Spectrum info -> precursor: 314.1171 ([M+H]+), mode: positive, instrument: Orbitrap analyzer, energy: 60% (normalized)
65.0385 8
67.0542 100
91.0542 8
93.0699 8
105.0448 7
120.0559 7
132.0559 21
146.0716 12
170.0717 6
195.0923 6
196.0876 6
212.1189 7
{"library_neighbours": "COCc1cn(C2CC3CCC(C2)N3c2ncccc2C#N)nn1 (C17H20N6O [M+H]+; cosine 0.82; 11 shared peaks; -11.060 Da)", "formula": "C16H16ClN5", "fragments": "146.0716 C8H8N3+, 132.0559 C7H6N3+, 93.0699 C7H9+, 91.0542 C7H7+, 67.0542 C5H7+", "rdbe": "11", "smiles": "c1ccc(N2C3CCC2CC(n2cc(Cl)cn2)C3)c(C#N)n1"}
